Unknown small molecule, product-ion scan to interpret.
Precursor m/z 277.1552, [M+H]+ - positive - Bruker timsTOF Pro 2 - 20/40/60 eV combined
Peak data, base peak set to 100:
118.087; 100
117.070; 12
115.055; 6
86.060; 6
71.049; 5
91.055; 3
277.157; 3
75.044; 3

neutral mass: 276.1474
precursor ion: C15H21N2O3+
fragments: 118.087 C5H12NO2+; 117.070 C9H9+; 115.055 C9H7+; 91.055 C7H7+; 86.060 C4H8NO+; 71.049 C4H7O+
formula: C15H20N2O3
rdbe: 7
smiles: COC1COCC1NC(=O)NC1Cc2ccccc2C1
